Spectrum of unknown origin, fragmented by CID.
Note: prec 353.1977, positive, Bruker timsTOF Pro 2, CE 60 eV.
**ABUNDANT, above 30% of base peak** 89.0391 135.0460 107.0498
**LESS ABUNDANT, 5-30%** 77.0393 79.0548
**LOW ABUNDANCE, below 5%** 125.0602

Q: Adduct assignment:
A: [M+H]+
Q: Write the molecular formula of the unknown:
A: C20H24N4O2
Q: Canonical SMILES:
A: C1CC1c1n[nH]c(C2CN(C(=O)c3ccc(CO)cc3)CC2C2CC2)n1
